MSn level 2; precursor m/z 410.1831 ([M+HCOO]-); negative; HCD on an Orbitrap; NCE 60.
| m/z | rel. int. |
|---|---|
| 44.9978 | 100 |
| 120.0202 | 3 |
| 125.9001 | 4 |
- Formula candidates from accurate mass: C20H23N5O2 (-0.8 ppm), C12H27N7O4S (+1.0 ppm), C15H24ClN9 (+1.6 ppm), C17H29F2NO3S (+3.5 ppm); 20 CHNOPSFCl formulas within 5 ppm
- Which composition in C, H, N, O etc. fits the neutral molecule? C20H23N5O2
- Which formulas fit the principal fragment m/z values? 120.0202 C5H2N3O-
- Proposed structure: N#Cc1nccnc1OC1CCCN(C(=O)NCCCc2ccccc2)C1
